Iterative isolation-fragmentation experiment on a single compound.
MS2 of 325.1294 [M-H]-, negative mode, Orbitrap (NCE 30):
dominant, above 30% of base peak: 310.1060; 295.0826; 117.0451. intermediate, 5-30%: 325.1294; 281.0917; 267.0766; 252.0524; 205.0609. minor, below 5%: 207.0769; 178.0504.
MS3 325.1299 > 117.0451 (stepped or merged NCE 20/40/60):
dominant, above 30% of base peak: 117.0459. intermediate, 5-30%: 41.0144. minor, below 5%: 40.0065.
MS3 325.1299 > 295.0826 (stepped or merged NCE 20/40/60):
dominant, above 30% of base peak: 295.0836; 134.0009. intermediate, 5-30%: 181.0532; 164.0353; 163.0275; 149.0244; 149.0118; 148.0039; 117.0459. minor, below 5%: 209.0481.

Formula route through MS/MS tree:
C17H17N4O3- -(C2H6)-> C15H11N4O3-
Formula: C17H18N4O3
Smiles: COc1cc(-c2nnn(-c3ccccc3)c2N)cc(OC)c1OC
